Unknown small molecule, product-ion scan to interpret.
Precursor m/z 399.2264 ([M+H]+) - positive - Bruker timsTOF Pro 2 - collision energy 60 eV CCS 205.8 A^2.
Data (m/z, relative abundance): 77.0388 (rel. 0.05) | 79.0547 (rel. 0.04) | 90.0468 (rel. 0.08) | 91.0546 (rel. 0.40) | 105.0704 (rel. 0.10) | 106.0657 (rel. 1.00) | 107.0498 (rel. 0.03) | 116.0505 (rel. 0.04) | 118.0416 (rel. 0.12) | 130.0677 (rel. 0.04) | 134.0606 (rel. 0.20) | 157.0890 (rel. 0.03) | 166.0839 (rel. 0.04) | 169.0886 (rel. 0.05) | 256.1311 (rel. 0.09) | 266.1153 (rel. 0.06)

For [M+H]+ the neutral molecule weighs 399.2264 - 1.0073 = 398.2191.
Of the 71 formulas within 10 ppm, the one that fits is C21H29F3N2O2 (+2.5 ppm, RDBE 7).
The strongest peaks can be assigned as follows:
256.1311 C14H17F3N+, loss of C7H13NO2
134.0606 C8H8NO+, loss of C13H22F3NO
118.0416 C8H6O+, loss of C13H24F3N2O
106.0657 C7H8N+, loss of C14H22F3NO2
91.0546 C7H7+, loss of C14H23F3N2O2; benzyl/tropylium
Substructures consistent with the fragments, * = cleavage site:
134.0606 *Cc1ccc(C(=O)N*)cc1
118.0416 *Cc1ccc(C(*)=O)cc1
91.0546 *Cc1ccc(*)cc1
Conclusion: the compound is CC1CN(Cc2ccc(C(=O)NC3CCCCC3C(F)(F)F)cc2)CC(C)O1, formula C21H29F3N2O2.
